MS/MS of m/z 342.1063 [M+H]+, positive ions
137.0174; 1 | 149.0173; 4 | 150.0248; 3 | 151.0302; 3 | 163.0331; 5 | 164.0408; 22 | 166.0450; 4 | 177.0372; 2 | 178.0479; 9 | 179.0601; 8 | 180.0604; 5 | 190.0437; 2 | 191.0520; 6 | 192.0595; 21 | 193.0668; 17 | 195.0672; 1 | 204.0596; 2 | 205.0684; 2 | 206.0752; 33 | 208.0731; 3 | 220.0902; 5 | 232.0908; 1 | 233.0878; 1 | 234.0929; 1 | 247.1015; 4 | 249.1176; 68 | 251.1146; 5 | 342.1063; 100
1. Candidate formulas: C13H19N5O2S2 (+3.0 ppm), C12H21ClF5NS (-3.9 ppm), C18H19N3S2 (-8.8 ppm); 81 CHNOPSFCl formulas within 10 ppm
2. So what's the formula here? C13H19N5O2S2
3. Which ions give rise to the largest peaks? 249.1176 C12H17N4S+, 220.0902 C11H14N3S+, 206.0752 C10H12N3S+, 192.0595 C9H10N3S+, 164.0408 C8H8N2S+
4. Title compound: 4-{6-ethylthieno[2,3-d]pyrimidin-4-yl}-N-methylpiperazine-1-sulfonamide
5. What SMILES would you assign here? CCc1cc2c(N3CCN(S(=O)(=O)NC)CC3)ncnc2s1
6. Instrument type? Bruker timsTOF Pro 2
7. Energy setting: stepped 20/40/60 eV
8. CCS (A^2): 175.2
